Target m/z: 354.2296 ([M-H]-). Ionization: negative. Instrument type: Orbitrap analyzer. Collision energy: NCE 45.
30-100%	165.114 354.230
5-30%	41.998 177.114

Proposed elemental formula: C20H29N5O. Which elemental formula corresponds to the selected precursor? C20H28N5O-. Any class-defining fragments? 41.998 = cyanate. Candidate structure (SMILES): Cc1ccc(C(C)(C)C(=O)N2CCC(c3nc(N(C)C)n[nH]3)CC2)cc1.
